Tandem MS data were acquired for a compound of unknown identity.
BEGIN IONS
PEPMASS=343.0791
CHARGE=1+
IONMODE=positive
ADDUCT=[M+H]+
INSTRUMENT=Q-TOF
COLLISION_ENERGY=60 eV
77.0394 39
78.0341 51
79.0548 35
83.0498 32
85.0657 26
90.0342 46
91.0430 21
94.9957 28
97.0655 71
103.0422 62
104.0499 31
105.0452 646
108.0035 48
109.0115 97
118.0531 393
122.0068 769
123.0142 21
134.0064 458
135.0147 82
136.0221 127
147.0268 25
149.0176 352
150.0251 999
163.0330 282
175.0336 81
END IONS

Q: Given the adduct [M+H]+, what is the neutral mass? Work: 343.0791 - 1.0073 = 342.0718 Da.
Taking C14H18N2O4S2 from the 109 candidates at 10 ppm (+3.0 ppm error, RDBE 7).
Fragments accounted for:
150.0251 C7H6N2S+, loss of C7H13O4S
149.0176 C7H5N2S+, loss of C7H14O4S
136.0221 C7H6NS+, loss of C7H13NO4S
135.0147 C7H5NS+, loss of C7H14NO4S
134.0064 C7H4NS+, loss of C7H15NO4S
Note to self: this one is COC(CS(=O)(=O)Nc1nsc2ccccc12)C1CCOC1, C14H18N2O4S2.
